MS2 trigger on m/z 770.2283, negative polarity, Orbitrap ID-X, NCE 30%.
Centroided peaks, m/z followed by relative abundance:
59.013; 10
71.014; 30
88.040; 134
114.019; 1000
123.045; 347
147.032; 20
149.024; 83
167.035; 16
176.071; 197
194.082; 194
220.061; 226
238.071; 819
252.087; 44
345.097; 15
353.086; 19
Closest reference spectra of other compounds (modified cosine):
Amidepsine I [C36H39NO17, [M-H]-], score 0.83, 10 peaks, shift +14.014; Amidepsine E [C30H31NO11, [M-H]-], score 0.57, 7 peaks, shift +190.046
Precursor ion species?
[M-H]-
Chemical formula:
C37H41NO17
Count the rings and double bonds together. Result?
18
Based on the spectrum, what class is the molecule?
Tannins / Hydrolyzable tannins
Groups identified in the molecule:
carboxylic acid; ester; amide; phenol; alcohol; methoxy; glycoside
What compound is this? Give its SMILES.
COc1cc(C)c(C(=O)Oc2cc(C)c(C(=O)Oc3cc(C)c(C(=O)NC(C)C(=O)O)c(O)c3)c(OC3OC(CO)C(O)C(O)C3OC(C)=O)c2)c(OC)c1
Name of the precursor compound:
Amidepsine H
